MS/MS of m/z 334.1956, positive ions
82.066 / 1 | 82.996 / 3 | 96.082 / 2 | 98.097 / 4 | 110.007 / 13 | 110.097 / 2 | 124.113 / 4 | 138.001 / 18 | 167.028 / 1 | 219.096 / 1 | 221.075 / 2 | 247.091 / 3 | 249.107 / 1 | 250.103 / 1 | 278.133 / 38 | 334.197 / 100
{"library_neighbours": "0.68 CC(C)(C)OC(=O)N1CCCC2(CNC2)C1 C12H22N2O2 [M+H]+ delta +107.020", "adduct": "[M+H]+", "candidate_formulas": "C15H25F6N (-2.4 ppm), C18H27N3OS (+2.5 ppm), C14H27N3O6 (-5.0 ppm); 27 CHNOPSFCl formulas within 10 ppm", "formula": "C18H27N3OS", "neutral_losses": "C4H8 (butene) to 278.133", "smiles": "CN1C2CCC1CN(C(=O)c1ccnc(SC(C)(C)C)c1)CC2", "instrument": "Bruker timsTOF Pro 2", "collision_energy": "stepped 20/40/60 eV", "ccs": "188.6"}
